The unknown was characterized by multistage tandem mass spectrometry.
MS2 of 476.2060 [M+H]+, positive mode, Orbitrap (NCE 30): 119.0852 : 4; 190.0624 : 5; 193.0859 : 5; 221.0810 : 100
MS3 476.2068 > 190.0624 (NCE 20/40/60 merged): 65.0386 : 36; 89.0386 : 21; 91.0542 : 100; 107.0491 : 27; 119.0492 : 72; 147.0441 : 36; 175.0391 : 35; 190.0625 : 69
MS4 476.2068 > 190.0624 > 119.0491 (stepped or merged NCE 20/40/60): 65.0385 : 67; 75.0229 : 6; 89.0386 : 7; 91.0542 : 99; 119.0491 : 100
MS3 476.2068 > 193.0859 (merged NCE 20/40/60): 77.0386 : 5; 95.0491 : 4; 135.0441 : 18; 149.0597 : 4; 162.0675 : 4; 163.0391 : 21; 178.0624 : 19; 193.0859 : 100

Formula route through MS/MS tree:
C28H30NO6+ -(C17H20NO3)-> C11H10O3+ -(C3H3O2)-> C8H7O+
C28H30NO6+ -(C17H17NO3)-> C11H13O3+
formula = C28H29NO6
smiles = COc1cc(C=Cc2ccc(NC(=O)C=Cc3cc(OC)c(OC)c(OC)c3)cc2)cc(OC)c1
name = STAT3-IN-1
